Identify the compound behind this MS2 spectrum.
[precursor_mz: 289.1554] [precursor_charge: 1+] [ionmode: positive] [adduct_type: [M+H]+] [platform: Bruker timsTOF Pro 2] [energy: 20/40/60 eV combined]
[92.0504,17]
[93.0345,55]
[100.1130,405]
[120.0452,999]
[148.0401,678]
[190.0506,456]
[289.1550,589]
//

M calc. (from [M+H]+): 289.1554 - 1.0073 = 288.1481 Da
For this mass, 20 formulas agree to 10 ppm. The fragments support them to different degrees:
C9H20N8OS +0.2 ppm, 100%
C16H20N2O3 +2.5 ppm, 100%
C10H21N6O2P +6.1 ppm, 74%
C9H17FN8O2 +7.9 ppm, 74%
Coverage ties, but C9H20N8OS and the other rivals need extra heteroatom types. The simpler C16H20N2O3 is right (+2.5 ppm; RDBE 8).
Major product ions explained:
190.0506 C10H8NO3+, loss of C6H13N
148.0401 C8H6NO2+, loss of C8H15NO
120.0452 C7H6NO+, loss of C9H15NO2
100.1130 C6H14N+, loss of C10H7NO3
93.0345 C6H5O+, loss of C10H16N2O2
Substructures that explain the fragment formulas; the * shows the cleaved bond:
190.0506 *C(=O)CC1Oc2ccccc2NC1=O
148.0401 *C1Oc2ccccc2NC1=O
120.0452 *C(=O)Nc1ccccc1*
100.1130 *N1CCCCCC1
We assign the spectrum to 2-[2-(azepan-1-yl)-2-oxoethyl]-3,4-dihydro-2H-1,4-benzoxazin-3-one, formula C16H20N2O3, SMILES O=C1Nc2ccccc2OC1CC(=O)N1CCCCCC1.
